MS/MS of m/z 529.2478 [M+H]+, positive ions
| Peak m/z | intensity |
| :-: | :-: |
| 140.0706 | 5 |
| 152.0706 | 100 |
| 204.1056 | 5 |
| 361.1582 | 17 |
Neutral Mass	528.2406
Formula	C27H36N4O5S
Fragments	361.1582 C19H25N2O3S+, 204.1056 C9H18NO2S+, 152.0706 C8H10NO2+, 140.0706 C7H10NO2+
Class	Organoheterocyclic compounds > Indoles and derivatives > Indolecarboxylic acids and derivatives
Smiles	CCS(=O)(=O)N1CCC(C(C)n2c(C)c(C(=O)NCc3c(OC)cc(C)[nH]c3=O)c3ccccc32)CC1
Instrument	Orbitrap ID-X
Collision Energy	NCE 30
